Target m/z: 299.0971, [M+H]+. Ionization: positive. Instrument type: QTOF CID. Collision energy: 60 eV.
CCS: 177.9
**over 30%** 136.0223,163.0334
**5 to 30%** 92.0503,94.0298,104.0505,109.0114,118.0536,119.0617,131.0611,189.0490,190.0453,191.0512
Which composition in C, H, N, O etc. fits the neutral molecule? C15H14N4OS
Main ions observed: 190.0453 C9H8N3S+; 189.0490 C10H9N2S+; 163.0334 C8H7N2S+
Give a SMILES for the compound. CC(NC(=O)c1ccc[nH]1)c1nc(-c2cccnc2)cs1
